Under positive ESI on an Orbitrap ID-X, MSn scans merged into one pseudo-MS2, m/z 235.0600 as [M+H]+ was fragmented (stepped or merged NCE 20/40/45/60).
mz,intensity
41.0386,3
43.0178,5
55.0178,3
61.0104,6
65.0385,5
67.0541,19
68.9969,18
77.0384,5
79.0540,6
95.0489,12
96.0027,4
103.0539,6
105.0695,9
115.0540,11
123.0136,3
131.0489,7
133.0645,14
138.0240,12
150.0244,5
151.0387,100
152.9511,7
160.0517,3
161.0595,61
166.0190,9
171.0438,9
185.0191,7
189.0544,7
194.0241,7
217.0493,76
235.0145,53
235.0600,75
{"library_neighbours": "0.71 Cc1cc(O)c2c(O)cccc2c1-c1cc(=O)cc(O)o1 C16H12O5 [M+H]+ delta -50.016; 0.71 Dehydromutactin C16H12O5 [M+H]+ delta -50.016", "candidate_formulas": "C12H10O5 (-0.4 ppm), C10H12F2O2S (+0.5 ppm), C6H11N4O4P (+4.0 ppm), C13H14S2 (-4.1 ppm), C5H13ClF2N4S (+4.2 ppm); 8 CHNOPSFCl formulas within 5 ppm", "formula": "C12H10O5", "class": "Coumarins and derivatives / Hydroxycoumarins", "smiles": "CC(=O)c1cc2c(CO)cc(O)cc2oc1=O", "name": "Armillarisin A"}
